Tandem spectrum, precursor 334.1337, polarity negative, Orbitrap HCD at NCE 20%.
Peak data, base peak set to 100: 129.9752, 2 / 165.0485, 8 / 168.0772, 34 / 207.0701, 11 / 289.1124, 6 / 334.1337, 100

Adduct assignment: [M-H]-
Candidate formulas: C13H23FN3O4P (-0.1 ppm), C10H22ClN9S (+0.7 ppm), C15H21N5O2S (-1.8 ppm), C10H24F3N5S2 (-4.6 ppm); 23 CHNOPSFCl formulas within 5 ppm
What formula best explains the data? C15H21N5O2S
Annotate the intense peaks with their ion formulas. 289.1124 C14H17N4OS-; 207.0701 C9H11N4S-
SMILES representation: NC(=O)C1(O)CCN(c2nn3cc(C4CCCC4)nc3s2)CC1
